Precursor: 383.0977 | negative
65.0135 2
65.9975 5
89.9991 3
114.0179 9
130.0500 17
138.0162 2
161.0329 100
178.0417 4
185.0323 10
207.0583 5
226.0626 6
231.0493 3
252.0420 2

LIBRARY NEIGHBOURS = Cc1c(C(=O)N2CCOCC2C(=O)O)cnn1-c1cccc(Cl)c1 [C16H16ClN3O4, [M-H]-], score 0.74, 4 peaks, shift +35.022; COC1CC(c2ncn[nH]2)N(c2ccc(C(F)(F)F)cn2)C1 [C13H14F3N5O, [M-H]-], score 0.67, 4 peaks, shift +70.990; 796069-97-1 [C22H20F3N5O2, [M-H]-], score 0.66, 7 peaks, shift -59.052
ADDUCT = [M-H]-
FORMULA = C16H15F3N4O4
SMILES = Cc1c(C(=O)N2CCOC(C(=O)O)C2)cnn1-c1ccc(C(F)(F)F)cn1
INSTRUMENT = Bruker timsTOF Pro 2
COLLISION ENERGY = 60 eV
CCS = 191.8
